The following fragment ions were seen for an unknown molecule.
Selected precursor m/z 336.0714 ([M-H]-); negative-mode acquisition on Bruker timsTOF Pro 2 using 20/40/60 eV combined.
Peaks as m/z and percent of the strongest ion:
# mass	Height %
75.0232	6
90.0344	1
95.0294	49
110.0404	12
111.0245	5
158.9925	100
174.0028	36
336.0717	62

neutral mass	337.0784
precursor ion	C16H15FNO4S-
formula	C16H16FNO4S
groups	carboxylic acid; sulfonamide; benzene ring; aryl fluoride
smiles	O=C(O)C(CCc1ccccc1)NS(=O)(=O)c1cccc(F)c1
